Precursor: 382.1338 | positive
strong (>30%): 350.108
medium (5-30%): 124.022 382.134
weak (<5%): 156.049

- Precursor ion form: [M+H]+
- Molecular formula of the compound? C19H19N5O2S
- Which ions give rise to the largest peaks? 350.108 C18H16N5OS+, 156.049 C7H10NOS+, 124.022 C6H6NS+
- From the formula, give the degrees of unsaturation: 13
- Annotation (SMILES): COC(C)c1nc(Cn2cnc3c(cnn3-c3ccccc3C)c2=O)cs1
- Instrument: Bruker timsTOF Pro 2
- CE: 20 eV
- CCS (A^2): 194.1
